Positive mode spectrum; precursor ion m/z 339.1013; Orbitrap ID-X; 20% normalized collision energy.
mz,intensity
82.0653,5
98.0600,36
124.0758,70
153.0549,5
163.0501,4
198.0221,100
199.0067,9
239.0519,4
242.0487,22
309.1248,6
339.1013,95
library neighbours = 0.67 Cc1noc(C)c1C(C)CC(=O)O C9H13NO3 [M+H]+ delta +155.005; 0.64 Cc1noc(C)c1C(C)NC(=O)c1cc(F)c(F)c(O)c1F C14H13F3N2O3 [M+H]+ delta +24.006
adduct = [M+H]+
formula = C15H18N2O5S
precursor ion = C15H19N2O5S+
smiles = Cc1cc(C(=O)O)ccc1S(=O)(=O)NC(C)c1c(C)noc1C
